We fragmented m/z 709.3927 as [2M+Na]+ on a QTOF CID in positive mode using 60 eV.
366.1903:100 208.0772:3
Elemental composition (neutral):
C18H25N5O2
